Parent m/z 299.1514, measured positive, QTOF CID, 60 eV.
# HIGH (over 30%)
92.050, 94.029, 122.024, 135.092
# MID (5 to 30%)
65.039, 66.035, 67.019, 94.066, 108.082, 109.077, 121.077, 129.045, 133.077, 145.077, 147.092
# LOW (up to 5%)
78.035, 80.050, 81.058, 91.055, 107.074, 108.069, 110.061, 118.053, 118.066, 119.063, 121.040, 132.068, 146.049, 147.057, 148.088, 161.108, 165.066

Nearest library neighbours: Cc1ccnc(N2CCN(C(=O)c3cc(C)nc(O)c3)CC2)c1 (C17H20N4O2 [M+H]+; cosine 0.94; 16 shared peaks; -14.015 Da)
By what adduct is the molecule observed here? [M+H]+
Which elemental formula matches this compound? C16H18N4O2
2D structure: Cc1ccnc(N2CCN(C(=O)c3cc[nH]c(=O)c3)CC2)c1
